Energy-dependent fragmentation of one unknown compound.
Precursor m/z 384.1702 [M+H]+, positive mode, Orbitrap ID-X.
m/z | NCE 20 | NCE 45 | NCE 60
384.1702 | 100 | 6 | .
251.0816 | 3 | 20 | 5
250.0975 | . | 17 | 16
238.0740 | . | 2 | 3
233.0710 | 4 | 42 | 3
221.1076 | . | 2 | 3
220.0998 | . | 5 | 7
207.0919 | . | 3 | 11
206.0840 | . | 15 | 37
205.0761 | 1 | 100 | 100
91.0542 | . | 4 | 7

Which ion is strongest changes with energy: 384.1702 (C24H22N3O2+) at the low end, 205.0761 (C14H9N2+) at the high end.
{"formula": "C24H21N3O2", "smiles": "O=C(NC(CO)Cc1ccccc1)c1cc(-c2ccccn2)nc2ccccc12"}
